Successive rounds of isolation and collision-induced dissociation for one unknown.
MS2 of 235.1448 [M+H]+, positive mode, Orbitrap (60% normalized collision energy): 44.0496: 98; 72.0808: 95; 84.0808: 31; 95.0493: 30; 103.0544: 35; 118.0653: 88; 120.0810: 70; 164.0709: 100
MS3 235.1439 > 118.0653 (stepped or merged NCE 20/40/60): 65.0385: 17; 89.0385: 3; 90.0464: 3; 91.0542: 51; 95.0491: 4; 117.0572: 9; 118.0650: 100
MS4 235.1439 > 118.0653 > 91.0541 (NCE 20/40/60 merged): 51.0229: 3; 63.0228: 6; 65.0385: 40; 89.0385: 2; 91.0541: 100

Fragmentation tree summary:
C13H19N2O2+ -(C5H11NO2)-> C8H8N+ -(CHN)-> C7H7+
formula	C13H18N2O2
name	4-(4-ETHYLPIPERAZIN-1-YL)BENZOIC ACID
smiles	CCN1CCN(c2ccc(C(=O)O)cc2)CC1
